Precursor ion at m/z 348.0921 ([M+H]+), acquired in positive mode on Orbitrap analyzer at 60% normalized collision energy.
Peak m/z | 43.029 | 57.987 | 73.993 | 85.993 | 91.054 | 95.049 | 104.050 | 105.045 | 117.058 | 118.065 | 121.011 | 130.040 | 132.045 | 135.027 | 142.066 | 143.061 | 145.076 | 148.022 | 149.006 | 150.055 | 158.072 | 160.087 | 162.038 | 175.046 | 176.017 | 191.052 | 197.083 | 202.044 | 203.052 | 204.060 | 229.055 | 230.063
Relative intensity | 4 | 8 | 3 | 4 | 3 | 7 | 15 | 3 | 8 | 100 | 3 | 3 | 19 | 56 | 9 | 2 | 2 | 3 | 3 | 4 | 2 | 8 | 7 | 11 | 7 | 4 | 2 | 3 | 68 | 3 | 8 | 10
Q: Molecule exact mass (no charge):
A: 347.0841
Q: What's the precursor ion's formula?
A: C18H14N5OS+
Q: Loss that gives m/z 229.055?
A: C7H5NO
Q: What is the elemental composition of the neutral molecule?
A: C18H13N5OS
Q: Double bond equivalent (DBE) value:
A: 15
Q: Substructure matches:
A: benzene ring
Q: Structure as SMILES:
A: Cc1cccc(-c2nnc3sc(Cc4noc5ccccc45)nn23)c1
